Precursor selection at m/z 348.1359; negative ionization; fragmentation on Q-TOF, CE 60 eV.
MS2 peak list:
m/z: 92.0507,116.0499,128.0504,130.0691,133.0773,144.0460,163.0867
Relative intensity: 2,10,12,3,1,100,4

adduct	[M-H]-
formula	C20H19N3O3
smiles	CN(C)C(=O)c1cccc(NC(=O)Cn2c(=O)ccc3ccccc32)c1
name	N,N-dimethyl-3-[2-(2-oxo-1,2-dihydroquinolin-1-yl)acetamido]benzamide
